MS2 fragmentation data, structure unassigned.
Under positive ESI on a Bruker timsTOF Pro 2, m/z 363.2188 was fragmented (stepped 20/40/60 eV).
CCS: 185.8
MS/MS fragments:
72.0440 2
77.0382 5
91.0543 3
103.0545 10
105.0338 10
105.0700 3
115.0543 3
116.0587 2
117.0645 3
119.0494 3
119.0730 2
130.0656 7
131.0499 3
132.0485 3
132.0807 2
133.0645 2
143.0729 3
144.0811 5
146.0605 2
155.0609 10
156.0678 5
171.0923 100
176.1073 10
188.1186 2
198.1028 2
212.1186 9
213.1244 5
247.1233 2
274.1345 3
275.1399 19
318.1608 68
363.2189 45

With [M+H]+ as the ion type, we get M = 363.2188 - 1.0073 = 362.2115.
36 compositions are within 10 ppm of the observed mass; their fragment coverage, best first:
C22H26N4O +2.4 ppm, 88%
C19H27FN4O2 -0.8 ppm, 87%
C10H29F2N8O2P -1.1 ppm, 72%
C9H25F3N10O2 +0.3 ppm, 69%
Equal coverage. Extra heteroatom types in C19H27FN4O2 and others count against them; C22H26N4O stands (+2.4 ppm, RDBE 12).
Working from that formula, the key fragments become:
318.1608 C20H20N3O+, loss of dimethylamine or ethylamine (C2H7N)
212.1186 C13H14N3+, loss of C9H13NO
176.1073 C11H14NO+, loss of C11H13N3
171.0923 C11H11N2+, loss of C11H16N2O
156.0678 C10H8N2+, loss of C12H19N2O
155.0609 C10H7N2+, loss of C12H20N2O
130.0656 C9H8N+, loss of C13H19N3O
105.0338 C7H5O+, loss of C15H22N4; benzoyl
103.0545 C8H7+, loss of C14H20N4O
Identification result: N,N-dimethyl-4-[1-({[3-(1-methyl-1H-pyrazol-4-yl)phenyl]methyl}amino)ethyl]benzamide (C22H26N4O) with SMILES N(Cc1cccc(-c2cnn(C)c2)c1)C(C)c1ccc(C(=O)N(C)C)cc1.
